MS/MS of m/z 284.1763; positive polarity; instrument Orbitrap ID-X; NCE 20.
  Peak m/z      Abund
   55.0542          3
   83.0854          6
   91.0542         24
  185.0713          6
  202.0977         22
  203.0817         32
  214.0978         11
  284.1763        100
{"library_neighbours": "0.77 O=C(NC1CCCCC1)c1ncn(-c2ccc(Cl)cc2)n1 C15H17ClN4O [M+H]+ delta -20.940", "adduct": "[M+H]+", "formula": "C17H21N3O", "precursor_ion": "C17H22N3O+", "fragments": "214.0978 C12H12N3O+, 202.0977 C11H12N3O+, 185.0713 C11H9N2O+, 91.0542 C7H7+, 83.0854 C6H11+, 55.0542 C4H7+", "smiles": "CC1(C)CCCN1C(=O)c1ccn(Cc2ccccc2)n1"}
